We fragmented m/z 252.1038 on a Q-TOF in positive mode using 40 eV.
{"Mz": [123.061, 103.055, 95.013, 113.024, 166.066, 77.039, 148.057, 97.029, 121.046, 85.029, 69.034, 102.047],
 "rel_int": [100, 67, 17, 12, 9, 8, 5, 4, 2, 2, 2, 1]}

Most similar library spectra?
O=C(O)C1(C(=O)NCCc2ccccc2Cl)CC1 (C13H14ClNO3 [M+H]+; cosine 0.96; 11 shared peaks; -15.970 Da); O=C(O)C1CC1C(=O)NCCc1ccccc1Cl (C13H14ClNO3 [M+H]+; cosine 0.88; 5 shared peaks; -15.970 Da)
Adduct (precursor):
[M+H]+
Give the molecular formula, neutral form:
C13H14FNO3
Top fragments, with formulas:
166.066 C9H9FNO+, 123.061 C8H8F+, 113.024 C5H5O3+, 95.013 C5H3O2+, 77.039 C6H5+
Key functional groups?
carboxylic acid; amide; benzene ring; aryl fluoride
Suggested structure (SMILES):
O=C(O)C1(C(=O)NCCc2ccccc2F)CC1
